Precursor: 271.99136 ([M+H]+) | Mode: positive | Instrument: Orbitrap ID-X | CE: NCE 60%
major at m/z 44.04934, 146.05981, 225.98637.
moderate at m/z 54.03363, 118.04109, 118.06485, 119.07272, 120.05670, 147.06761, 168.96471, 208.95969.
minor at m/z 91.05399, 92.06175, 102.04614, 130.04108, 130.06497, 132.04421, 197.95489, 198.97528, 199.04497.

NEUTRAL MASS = 270.9844
PRECURSOR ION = C10H11BrNO3+
FRAGMENTS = 225.98637 C9H9BrNO+, 146.05981 C9H8NO+, 44.04934 C2H6N+
NEUTRAL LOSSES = CH2O2 (formic acid (or H2O + CO)) to 225.98637
FORMULA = C10H10BrNO3
RDBE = 6
GROUPS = carboxylic acid, secondary amine, benzene ring, aryl bromide
SMILES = C1COc2ccc(Br)cc2C(C(=O)O)N1
